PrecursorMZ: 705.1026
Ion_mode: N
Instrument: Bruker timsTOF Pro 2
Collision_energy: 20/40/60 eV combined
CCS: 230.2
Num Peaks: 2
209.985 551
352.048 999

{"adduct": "[2M-H]-", "neutral_mass": "353.0545", "formula": "C13H14F3NO5S", "precursor_ion": "C26H27F6N2O10S2-", "smiles": "O=C(O)C1(CNS(=O)(=O)c2cc(F)c(F)cc2F)CCOCC1"}
